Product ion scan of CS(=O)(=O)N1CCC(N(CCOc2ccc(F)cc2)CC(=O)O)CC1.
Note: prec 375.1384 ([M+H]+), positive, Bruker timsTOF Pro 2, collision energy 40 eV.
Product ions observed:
m/z (Th): 84.081 162.059 108.012 168.083 83.073 82.065 102.055 208.114
Rel. Int.: 100 55 31 12 10 5 4 4
label: [C5H10N+] [C6H12NO2S+] [C2H6NO2S+] [C9H11FNO+] [C5H9N+] [C5H8N+] [C4H8NO2+] [C12H15FNO+]
